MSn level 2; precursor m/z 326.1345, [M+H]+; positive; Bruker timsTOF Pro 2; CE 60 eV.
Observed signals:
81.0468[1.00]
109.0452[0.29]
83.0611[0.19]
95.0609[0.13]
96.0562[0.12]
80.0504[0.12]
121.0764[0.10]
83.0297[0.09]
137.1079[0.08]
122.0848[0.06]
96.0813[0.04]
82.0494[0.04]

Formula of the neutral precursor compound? C15H20FN3O2S
Which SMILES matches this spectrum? Cc1cc(F)ccc1S(=O)(=O)NCc1nccn1CC(C)C
